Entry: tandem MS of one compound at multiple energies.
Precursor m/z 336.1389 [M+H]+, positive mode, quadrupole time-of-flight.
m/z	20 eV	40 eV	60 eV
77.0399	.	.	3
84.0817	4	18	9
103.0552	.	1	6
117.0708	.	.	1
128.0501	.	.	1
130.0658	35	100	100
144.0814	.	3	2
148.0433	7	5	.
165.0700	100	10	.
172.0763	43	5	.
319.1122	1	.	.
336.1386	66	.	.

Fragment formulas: 172.0763 C11H10NO+; 130.0658 C9H8N+; 84.0817 C5H10N+
Which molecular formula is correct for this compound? C16H21N3O3S
Suggested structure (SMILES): c1c[nH]c2ccc(CCC(=O)N3CCCC(S(N)(=O)=O)C3)cc12
